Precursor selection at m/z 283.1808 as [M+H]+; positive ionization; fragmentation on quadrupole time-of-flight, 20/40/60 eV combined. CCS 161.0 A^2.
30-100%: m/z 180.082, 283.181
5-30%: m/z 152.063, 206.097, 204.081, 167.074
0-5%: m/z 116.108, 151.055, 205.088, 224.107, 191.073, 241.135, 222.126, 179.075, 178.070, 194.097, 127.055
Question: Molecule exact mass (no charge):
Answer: 282.1732
Question: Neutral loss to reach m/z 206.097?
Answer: C3H11NO
Question: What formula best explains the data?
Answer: C18H22N2O
Question: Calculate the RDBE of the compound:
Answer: 9
Question: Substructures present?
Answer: alcohol; secondary amine; benzene ring; indole
Question: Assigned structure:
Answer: CC(C)NCC(O)Cn1c2ccccc2c2ccccc21
Question: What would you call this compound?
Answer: 1-(9H-carbazol-9-yl)-3-[(propan-2-yl)amino]propan-2-ol
